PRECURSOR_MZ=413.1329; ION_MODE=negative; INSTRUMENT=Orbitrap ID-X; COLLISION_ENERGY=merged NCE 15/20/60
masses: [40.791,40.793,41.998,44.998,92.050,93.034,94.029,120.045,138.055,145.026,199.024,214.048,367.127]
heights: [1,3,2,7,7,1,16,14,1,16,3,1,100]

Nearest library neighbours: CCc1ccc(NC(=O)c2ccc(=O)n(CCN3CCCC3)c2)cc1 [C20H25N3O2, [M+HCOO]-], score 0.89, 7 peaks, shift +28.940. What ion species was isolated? [M+HCOO]-. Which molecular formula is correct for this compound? C18H19F3N2O3. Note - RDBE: 9. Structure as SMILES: COCCn1cc(C(=O)NC(C)c2cccc(C(F)(F)F)c2)ccc1=O.
